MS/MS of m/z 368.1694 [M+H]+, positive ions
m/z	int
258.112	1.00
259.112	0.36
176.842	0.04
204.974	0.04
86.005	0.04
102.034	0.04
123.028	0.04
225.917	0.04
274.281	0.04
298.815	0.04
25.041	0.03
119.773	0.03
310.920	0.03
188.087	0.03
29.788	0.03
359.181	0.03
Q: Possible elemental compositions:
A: C17H20F3N5O (+0.4 ppm), C15H25N7S2 (+2.3 ppm), C14H21F4N5O2 (-2.8 ppm); 58 CHNOPSFCl formulas within 10 ppm
Q: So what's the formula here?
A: C17H20F3N5O
Q: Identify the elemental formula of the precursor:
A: C17H21F3N5O+
Q: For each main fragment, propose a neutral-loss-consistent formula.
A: 258.112 C13H15F3NO+
Q: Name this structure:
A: 4-[1-(1-cyclopropyl-1H-1,2,3,4-tetrazol-5-yl)ethyl]-2-[4-(trifluoromethyl)phenyl]morpholine
Q: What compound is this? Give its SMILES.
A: CC(c1nnnn1C1CC1)N1CCOC(c2ccc(C(F)(F)F)cc2)C1
Q: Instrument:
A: Bruker timsTOF Pro 2
Q: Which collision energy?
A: 40 eV
Q: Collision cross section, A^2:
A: 205.2
